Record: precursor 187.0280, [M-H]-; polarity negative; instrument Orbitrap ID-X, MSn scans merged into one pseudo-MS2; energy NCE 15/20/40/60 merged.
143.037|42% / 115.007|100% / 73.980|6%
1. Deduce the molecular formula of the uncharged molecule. C7H9ClN2O2
2. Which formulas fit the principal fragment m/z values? 143.037 C6H8ClN2-; 115.007 C4H4ClN2-
3. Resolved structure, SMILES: Clc1cnn(CC)c1CC(=O)O
